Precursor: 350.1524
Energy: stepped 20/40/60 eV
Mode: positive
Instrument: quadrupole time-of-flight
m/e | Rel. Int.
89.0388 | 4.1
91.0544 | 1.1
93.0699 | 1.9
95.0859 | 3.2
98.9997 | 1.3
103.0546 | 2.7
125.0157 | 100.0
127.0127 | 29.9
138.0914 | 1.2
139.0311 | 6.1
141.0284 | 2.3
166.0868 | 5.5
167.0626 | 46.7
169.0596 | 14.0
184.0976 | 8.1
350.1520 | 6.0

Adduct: [M+H]+
Formula: C19H24ClNO3
Fragments: 184.0976 C9H14NO3+; 167.0626 C10H12Cl+; 166.0868 C9H12NO2+; 125.0157 C7H6Cl+; 95.0859 C7H11+; 89.0388 C7H5+
Diagnostic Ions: 125.0157 = chlorobenzyl
Smiles: C(=O)(NC(c1ccc(Cl)cc1)C(C)C)C1CC2(CC(C(=O)O)C2)C1
